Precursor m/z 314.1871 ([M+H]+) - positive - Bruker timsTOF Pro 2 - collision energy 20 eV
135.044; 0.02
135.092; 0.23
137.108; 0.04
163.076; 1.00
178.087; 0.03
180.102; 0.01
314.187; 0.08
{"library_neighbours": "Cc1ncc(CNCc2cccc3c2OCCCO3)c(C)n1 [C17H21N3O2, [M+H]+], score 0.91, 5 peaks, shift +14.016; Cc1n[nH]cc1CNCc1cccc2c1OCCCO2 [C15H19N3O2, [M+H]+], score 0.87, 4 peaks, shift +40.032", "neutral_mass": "313.1790", "formula": "C18H23N3O2", "smiles": "C1CCOc2cccc(CNC(C)c3cnc(C)nc3C)c2O1"}
